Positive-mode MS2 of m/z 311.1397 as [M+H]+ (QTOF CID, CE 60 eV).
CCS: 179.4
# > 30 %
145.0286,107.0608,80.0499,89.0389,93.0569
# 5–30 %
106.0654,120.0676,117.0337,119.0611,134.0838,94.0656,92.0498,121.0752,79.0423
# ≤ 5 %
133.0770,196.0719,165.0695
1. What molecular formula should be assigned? C18H18N2O3
2. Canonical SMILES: c1(C(=O)N(CCCO)Cc2ccncc2)coc2ccccc12
